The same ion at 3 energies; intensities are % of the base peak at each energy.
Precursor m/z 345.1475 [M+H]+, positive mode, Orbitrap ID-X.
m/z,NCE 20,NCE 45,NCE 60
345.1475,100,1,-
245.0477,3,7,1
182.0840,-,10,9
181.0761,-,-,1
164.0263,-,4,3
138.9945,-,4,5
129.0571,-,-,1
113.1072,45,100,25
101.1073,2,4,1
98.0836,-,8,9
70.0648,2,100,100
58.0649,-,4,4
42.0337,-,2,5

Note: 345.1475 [C18H22ClN4O+] is the top peak at low CE, replaced by 70.0648 [C4H8N+] once the energy is high.
Q: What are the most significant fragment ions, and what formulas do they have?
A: 113.1072 C6H13N2+; 70.0648 C4H8N+
Q: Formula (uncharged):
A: C18H21ClN4O
Q: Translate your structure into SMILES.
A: CN1CCN(CC(C#N)Cc2cc(-c3ccccc3Cl)on2)CC1
